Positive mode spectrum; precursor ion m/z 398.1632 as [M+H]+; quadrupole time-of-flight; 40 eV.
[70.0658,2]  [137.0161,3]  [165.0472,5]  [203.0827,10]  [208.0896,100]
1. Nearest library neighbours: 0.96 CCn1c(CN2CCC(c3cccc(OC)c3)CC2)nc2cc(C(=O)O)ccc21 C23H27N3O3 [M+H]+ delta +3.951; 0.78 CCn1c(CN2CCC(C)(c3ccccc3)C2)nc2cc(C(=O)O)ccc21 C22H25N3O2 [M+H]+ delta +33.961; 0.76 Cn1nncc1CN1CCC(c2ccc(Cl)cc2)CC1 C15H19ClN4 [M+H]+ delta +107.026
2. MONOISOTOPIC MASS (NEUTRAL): 397.1557
3. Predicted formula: C22H24ClN3O2
4. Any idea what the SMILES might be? CCn1c(CN2CCC(c3ccc(Cl)cc3)CC2)nc2cc(C(=O)O)ccc21
